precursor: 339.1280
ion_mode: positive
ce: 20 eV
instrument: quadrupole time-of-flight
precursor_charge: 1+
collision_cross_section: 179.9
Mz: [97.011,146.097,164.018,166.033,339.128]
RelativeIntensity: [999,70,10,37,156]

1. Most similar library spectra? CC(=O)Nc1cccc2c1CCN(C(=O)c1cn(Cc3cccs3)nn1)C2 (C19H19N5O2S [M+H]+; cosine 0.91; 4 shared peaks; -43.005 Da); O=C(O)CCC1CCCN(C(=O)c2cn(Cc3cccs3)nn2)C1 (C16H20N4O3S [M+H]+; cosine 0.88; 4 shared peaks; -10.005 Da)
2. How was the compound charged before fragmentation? [M+H]+
3. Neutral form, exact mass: 338.1201
4. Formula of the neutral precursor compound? C18H18N4OS
5. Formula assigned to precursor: C18H19N4OS+
6. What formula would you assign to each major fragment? 146.097 C10H12N+; 97.011 C5H5S+
7. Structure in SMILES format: CC1c2ccccc2CCN1C(=O)c1cn(Cc2cccs2)nn1
